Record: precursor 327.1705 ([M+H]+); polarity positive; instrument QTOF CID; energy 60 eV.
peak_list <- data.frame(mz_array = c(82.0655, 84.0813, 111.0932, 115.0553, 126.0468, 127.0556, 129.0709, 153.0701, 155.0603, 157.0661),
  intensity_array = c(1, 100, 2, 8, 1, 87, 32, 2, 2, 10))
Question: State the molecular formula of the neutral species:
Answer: C19H22N2O3
Question: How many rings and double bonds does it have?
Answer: 10
Question: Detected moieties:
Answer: amide, lactam, benzene ring
Question: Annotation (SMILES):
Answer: O=C(CCOc1ccc2ccccc2c1)NC1CCCCNC1=O
